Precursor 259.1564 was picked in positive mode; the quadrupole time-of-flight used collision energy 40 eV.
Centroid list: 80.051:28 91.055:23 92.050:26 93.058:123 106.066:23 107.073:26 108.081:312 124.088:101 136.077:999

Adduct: [M+H]+
Precursor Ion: C14H19N4O+
Fragments: 136.077 C8H10NO+, 124.088 C6H10N3+, 108.081 C7H10N+, 93.058 C6H7N+
Formula: C14H18N4O
Rdbe: 8
Smiles: Cc1cc(C)c(CNc2ncc(C)c(C)n2)c(=O)[nH]1
